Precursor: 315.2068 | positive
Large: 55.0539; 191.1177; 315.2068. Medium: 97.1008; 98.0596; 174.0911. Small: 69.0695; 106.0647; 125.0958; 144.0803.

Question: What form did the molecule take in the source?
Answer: [M+H]+
Question: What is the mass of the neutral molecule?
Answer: 314.1994
Question: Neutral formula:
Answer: C19H26N2O2
Question: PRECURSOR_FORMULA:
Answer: C19H27N2O2+
Question: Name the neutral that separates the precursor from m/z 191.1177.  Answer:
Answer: C8H12O
Question: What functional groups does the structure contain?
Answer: amide, lactam, benzene ring
Question: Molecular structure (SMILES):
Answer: O=C(CC1CCCCC1)NCC1CC(=O)N(c2ccccc2)C1
Question: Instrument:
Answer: Orbitrap ID-X
Question: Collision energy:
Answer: stepped or merged NCE 15/20/30/60
